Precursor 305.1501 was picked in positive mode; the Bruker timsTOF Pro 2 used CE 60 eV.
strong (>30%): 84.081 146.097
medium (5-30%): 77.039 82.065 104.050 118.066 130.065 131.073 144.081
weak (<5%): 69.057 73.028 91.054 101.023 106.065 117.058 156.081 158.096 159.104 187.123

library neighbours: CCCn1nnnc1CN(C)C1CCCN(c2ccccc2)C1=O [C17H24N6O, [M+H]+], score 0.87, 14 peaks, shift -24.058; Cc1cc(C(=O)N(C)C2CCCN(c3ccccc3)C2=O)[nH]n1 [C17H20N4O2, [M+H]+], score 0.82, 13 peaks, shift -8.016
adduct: [M+H]+
formula: C16H20N2O4
fragments: 146.097 C10H12N+, 144.081 C10H10N+, 104.050 C7H6N+, 84.081 C5H10N+, 77.039 C6H5+
diagnostic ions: 84.081 = tetrahydropyridinium (piperidine type), 77.039 = phenyl
smiles: CN(C(=O)CCC(=O)O)C1CCCN(c2ccccc2)C1=O
name: 3-[methyl(2-oxo-1-phenylpiperidin-3-yl)carbamoyl]propanoic acid
